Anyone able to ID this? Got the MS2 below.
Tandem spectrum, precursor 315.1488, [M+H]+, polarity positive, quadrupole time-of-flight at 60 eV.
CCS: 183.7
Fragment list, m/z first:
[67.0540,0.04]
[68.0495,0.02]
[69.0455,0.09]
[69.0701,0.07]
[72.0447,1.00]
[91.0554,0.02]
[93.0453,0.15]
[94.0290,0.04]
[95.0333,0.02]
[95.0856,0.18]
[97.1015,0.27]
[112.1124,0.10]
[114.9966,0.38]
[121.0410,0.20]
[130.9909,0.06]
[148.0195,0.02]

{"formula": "C13H22N4O3S", "smiles": "CC1CCCC(NC(=O)CCn2cc(S(N)(=O)=O)cn2)C1", "name": "N-(3-methylcyclohexyl)-3-(4-sulfamoyl-1H-pyrazol-1-yl)propanamide"}
